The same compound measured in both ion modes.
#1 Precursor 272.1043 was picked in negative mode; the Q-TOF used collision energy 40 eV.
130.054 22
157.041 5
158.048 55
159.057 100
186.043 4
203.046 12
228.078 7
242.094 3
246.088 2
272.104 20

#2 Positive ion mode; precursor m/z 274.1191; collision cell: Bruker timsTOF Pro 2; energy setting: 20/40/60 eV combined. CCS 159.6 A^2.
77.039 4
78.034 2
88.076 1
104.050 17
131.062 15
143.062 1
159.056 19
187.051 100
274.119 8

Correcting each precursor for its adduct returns 273.1116 from 272.1043 as [M-H]-; 273.1118 from 274.1191 as [M+H]+.
Based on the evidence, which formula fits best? C14H15N3O3
Assign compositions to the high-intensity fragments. from the [M+H]+ precursor, 187.051 C10H7N2O2+; 159.056 C9H7N2O+; 131.062 C8H7N2+
Predicted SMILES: c12ncc(C(=O)N3CCOCC3)c(O)c1ccc(C)n2
